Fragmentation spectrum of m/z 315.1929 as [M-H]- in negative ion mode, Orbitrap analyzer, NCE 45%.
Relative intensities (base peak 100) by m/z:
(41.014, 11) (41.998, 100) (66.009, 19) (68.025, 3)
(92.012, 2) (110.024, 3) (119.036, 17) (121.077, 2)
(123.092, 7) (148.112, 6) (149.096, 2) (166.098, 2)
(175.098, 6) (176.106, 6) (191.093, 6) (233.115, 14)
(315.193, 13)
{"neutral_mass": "316.2012", "formula": "C16H24N6O", "smiles": "C1CCCN(c2nc3nonc3nc2N2CCCCCC2)CC1"}
